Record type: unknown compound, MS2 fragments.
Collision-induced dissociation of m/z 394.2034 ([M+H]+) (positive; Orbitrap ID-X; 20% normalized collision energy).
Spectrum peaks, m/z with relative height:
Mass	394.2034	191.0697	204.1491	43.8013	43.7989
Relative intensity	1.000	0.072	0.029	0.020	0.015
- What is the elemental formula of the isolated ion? C22H25FN5O+
- Formula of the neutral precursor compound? C22H24FN5O
- Substructure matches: amide, secondary amine, benzene ring, pyridine, piperidine, imidazole, aryl fluoride
- Structure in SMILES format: Cc1nc(C2CCN(C(=O)c3cc(F)cc4cccnc34)CC2)c2n1CCNC2
